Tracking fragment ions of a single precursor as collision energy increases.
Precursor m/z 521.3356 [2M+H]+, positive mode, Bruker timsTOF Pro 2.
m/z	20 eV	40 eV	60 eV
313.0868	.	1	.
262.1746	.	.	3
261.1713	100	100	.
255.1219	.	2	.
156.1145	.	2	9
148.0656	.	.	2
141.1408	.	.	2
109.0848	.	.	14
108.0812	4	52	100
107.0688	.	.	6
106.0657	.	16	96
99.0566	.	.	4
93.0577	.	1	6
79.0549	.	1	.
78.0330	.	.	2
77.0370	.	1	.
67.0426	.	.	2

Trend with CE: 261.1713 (C14H21N4O+) dominant early, 108.0812 (C7H10N+) dominant late.
formula: C14H20N4O
smiles: C(c1cccnc1C)N1CCC2C(C1)NC(=O)N2C
